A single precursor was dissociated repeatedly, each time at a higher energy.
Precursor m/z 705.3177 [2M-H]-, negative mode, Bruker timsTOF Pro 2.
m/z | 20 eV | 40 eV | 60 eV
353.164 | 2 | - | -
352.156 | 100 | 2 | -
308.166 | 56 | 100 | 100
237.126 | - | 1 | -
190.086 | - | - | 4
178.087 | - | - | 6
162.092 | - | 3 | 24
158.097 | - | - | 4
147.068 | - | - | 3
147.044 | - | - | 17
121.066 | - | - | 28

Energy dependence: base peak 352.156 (C21H22NO4-) at low CE -> 308.166 (C20H22NO2-) at high CE.
Q: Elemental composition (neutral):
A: C21H23NO4
Q: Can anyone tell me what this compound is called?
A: 1-[2-(3-methoxyphenyl)acetyl]-4-phenylpiperidine-4-carboxylic acid
Q: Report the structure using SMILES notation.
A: COc1cccc(CC(=O)N2CCC(C(=O)O)(c3ccccc3)CC2)c1
